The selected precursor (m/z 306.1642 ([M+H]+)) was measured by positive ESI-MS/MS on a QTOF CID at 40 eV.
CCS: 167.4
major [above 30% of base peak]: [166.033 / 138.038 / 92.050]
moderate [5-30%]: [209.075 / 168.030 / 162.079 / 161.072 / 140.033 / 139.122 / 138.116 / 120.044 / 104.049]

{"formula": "C16H23N3OS", "smiles": "CSCc1cccnc1C(=O)N1CCN2CCCCC2C1"}
